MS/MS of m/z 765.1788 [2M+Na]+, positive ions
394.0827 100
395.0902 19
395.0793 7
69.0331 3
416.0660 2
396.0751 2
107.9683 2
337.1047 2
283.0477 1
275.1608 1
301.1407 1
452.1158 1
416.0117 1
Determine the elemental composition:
C18H17N3O4S
Detected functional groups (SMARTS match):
ester, amide, benzene ring, thiazole
Tentative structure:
CCOC(=O)c1sc(NC(=O)c2c(-c3ccccc3)noc2C)nc1C
Which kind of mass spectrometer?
Bruker timsTOF Pro 2
Energy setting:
stepped 20/40/60 eV
CCS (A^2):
263.9
